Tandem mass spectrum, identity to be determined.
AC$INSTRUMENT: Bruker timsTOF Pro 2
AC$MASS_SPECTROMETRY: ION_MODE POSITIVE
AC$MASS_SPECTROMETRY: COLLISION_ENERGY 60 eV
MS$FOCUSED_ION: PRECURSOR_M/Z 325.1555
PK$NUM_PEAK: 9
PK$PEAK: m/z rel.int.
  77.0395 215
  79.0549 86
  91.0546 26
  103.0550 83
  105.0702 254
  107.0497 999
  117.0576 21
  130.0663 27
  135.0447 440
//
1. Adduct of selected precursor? [M+H]+
2. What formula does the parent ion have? C19H21N2O3+
3. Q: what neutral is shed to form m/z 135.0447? C11H14N2O
4. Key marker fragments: 91.0546 = benzyl/tropylium, 77.0395 = phenyl
5. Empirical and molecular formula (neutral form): C19H20N2O3
6. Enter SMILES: Cc1ccccc1C1C(=O)NCCN1Cc1ccc(C(=O)O)cc1
